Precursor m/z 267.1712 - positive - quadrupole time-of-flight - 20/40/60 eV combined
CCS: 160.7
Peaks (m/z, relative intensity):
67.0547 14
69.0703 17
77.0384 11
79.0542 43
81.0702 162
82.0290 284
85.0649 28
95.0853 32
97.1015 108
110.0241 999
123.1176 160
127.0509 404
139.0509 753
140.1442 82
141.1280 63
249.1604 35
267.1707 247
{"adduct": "[M+H]+", "formula": "C14H22N2O3", "smiles": "CC(C)(C)C1OCCC1CNC(=O)Cc1ccon1"}
